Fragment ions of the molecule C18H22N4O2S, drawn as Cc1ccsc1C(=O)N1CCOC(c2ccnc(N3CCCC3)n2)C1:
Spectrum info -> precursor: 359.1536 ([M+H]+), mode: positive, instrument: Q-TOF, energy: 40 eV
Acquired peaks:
INTENSE [30-100%]: m/z 125.0059 [C6H5OS+]	168.0482 [C8H10NOS+]	192.1135 [C10H14N3O+]
MODERATE [5-30%]: m/z 150.0665 [C7H8N3O+]
FAINT [0-5%]: m/z 97.0110 [C5H5S+]	190.0982 [C10H12N3O+]
